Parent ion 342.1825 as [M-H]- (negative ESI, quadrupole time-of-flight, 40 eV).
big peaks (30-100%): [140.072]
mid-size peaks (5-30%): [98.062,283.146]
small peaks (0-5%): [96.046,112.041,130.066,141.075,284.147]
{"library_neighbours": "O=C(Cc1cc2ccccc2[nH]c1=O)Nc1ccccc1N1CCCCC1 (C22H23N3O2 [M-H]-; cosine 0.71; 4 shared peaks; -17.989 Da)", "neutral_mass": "343.1896", "formula": "C19H25N3O3", "precursor_ion": "C19H24N3O3-", "smiles": "Cc1cccc2c(CCC(=O)N3CCCC(O)(CC(N)=O)C3)c[nH]c12"}
